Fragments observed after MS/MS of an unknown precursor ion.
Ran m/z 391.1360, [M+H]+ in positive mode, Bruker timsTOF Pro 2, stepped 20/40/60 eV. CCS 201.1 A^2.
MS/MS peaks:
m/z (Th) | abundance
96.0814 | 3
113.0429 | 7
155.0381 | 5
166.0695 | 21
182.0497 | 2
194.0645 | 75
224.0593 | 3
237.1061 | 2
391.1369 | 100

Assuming [M+H]+, what neutral mass results? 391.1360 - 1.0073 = 390.1287 Da.
Of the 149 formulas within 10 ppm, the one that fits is C19H23ClN4OS (+1.6 ppm, RDBE 10).
Reading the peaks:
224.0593 C10H11ClN3O+, loss of C9H13NS
194.0645 C10H12NOS+, loss of C9H12ClN3
166.0695 C9H12NS+, loss of C10H12ClN3O
Annotated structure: 1-(3-chloropyridin-2-yl)-4-(2-cyclopentyl-4-methyl-1,3-thiazole-5-carbonyl)piperazine (C19H23ClN4OS), Cc1nc(C2CCCC2)sc1C(=O)N1CCN(c2ncccc2Cl)CC1
